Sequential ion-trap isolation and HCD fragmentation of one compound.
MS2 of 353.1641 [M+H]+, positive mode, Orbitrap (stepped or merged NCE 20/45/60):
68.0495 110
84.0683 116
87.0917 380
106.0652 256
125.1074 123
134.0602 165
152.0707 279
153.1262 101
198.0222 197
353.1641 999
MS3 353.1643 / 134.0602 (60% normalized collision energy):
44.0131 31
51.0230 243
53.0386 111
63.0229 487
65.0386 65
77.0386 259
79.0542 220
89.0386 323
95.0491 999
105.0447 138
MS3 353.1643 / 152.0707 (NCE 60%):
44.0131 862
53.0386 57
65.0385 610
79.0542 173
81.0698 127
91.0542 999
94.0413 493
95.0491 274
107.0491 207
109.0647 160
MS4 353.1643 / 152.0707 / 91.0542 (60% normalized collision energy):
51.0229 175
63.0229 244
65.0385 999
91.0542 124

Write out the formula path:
C16H25N4O3S+, minus C8H17N3O2S gives C8H8NO+
Question: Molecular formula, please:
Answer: C16H24N4O3S
Question: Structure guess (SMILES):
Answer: Cc1ccc(S(=O)(=O)N2CCC(N3CCNCC3)C2)cc1C(N)=O
